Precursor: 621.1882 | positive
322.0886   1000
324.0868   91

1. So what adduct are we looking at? [2M+Na]+
2. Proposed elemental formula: C14H18FNO3S
3. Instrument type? Bruker timsTOF Pro 2
4. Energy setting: 20 eV
5. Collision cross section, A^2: 229.1
